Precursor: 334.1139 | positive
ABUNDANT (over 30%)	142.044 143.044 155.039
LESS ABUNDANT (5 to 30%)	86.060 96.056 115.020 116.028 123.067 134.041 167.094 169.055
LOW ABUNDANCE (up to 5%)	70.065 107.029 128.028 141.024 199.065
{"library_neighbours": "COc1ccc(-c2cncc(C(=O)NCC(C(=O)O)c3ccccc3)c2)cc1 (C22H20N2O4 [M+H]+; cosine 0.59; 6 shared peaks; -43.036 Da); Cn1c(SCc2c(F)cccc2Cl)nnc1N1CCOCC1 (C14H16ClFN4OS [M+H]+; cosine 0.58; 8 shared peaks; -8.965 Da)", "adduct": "[M+H]+", "neutral_mass": "333.1060", "formula": "C15H16FN5OS", "fragments": "169.055 C6H9N4S+; 134.041 C8H5FN+; 123.067 C5H7N4+", "groups": "nitrile, thioether, benzene ring, morpholine, aryl fluoride", "smiles": "Cn1c(SCc2cc(C#N)ccc2F)nnc1N1CCOCC1", "name": "4-fluoro-3-({[4-methyl-5-(morpholin-4-yl)-4H-1,2,4-triazol-3-yl]sulfanyl}methyl)benzonitrile", "instrument": "Bruker timsTOF Pro 2", "collision_energy": "60 eV", "ccs": "173.4"}
